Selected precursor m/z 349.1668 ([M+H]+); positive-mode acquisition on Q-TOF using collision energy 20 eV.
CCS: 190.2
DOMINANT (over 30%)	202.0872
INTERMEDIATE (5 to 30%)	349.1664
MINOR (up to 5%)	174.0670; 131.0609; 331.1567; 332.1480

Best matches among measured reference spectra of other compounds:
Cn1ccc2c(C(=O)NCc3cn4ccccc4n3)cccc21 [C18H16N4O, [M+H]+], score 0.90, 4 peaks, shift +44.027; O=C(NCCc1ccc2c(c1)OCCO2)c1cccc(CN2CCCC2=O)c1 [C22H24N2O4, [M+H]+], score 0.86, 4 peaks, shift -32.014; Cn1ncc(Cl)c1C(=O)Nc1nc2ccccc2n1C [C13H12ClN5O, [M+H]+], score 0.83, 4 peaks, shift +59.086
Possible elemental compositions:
C20H20N4O2 (+2.6 ppm), C16H28O6S (-3.3 ppm), C17H24ClF3N2 (+4.3 ppm), C17H24N4O2S (-7.1 ppm); 60 CHNOPSFCl formulas within 10 ppm
Deduce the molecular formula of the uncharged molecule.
C20H20N4O2
Substructure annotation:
amide, methoxy, benzene ring, pyridine, indole, imidazole
Candidate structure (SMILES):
COCCn1cc(C(=O)NCc2cn3ccccc3n2)c2ccccc21
